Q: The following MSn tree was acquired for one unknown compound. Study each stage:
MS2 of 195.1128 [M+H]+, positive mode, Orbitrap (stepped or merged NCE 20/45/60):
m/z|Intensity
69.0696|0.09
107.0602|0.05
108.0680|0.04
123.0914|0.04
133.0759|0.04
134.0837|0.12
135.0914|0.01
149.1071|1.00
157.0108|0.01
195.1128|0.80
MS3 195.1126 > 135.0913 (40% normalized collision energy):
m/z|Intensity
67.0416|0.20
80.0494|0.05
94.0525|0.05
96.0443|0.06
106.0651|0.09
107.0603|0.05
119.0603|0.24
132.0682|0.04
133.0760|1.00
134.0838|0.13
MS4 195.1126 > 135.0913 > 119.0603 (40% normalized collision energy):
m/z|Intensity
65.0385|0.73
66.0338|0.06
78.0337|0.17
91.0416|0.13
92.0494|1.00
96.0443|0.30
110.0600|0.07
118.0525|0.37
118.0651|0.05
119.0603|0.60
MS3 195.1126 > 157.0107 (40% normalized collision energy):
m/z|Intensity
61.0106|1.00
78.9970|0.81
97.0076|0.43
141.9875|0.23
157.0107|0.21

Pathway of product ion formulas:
C10H15N2O2+ -(C2H4O2)-> C8H11N2+ -(CH4)-> C7H7N2+
Q: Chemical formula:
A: C10H14N2O2
Q: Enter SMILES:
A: c1(CC(=O)O)cnc2n1CCCC2C
